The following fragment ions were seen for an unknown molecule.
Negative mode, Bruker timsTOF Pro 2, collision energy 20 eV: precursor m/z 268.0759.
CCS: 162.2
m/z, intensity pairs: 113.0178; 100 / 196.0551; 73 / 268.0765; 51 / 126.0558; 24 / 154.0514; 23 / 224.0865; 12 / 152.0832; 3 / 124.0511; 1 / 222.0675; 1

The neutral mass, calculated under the [M-H]- assumption, is 268.0759 + 1.0073 = 269.0832 Da.
Elemental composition C11H15N3O3S (-0.9 ppm, RDBE 6), picked from 26 formulas within 10 ppm.
Breaking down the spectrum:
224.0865 C10H14N3OS-, loss of carbon dioxide (CO2)
196.0551 C8H10N3OS-, loss of C3H4O2
154.0514 C7H8NO3-, loss of C4H6N2S
126.0558 C6H8NO2-, loss of C5H6N2OS
113.0178 C4H5N2S-, loss of C7H9NO3
Our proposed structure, N1(CC(=O)Nc2nc(C)cs2)CCCC1C(=O)O, matches the formula C11H15N3O3S.
